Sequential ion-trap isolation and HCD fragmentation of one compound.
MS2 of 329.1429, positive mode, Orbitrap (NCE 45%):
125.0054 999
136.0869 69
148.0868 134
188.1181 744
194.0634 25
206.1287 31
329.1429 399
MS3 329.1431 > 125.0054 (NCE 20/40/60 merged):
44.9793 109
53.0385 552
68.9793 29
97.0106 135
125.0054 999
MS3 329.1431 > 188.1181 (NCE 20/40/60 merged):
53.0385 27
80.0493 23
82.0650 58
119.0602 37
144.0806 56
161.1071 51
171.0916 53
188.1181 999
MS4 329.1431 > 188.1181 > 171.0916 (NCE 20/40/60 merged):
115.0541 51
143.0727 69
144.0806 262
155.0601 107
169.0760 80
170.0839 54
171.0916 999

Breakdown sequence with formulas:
C17H21N4OS+ -(C11H16N4)-> C6H5OS+
C17H21N4OS+ -(C6H7NOS)-> C11H14N3+ -(H3N)-> C11H11N2+
Ionized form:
[M+H]+
What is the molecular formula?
C17H20N4OS
Predicted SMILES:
Cc1ccc(C(=O)NC2CCN(c3ncnc4c3CCC4)C2)s1
Compound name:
N-(1-{5H,6H,7H-CYCLOPENTA[D]PYRIMIDIN-4-YL}PYRROLIDIN-3-YL)-5-METHYLTHIOPHENE-2-CARBOXAMIDE
